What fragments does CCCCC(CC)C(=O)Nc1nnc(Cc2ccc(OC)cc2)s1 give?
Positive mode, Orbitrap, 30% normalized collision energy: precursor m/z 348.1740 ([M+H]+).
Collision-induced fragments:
tall (30-100%)	222.070 [C10H12N3OS+]
medium (5-30%)	57.070 [C4H9+],114.012 [C3H4N3S+],348.173 [C18H26N3O2S+]
